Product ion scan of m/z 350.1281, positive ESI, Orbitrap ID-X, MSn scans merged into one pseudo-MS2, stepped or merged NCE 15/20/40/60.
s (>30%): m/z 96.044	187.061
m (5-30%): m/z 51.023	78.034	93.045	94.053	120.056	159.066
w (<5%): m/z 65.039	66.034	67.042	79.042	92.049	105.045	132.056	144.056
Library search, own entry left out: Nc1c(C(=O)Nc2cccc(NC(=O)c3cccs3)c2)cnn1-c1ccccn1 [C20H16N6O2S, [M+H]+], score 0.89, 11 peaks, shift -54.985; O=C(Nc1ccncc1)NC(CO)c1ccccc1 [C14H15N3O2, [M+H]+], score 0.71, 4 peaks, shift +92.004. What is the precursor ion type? [M+H]+. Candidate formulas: C15H19N5O3S (-0.1 ppm), C13H21F2N5S2 (+0.5 ppm), C13H13F2N9O (-0.8 ppm), C13H26Cl2FNO4 (-4.2 ppm), C16H20N3O4P (+4.8 ppm); 42 CHNOPSFCl formulas within 5 ppm. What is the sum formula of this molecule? C15H19N5O3S. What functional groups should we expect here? amide, sulfone, pyridine, pyrazole. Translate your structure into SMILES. CCN(C(=O)c1cnn(-c2ccccn2)c1N)C1CCS(=O)(=O)C1.
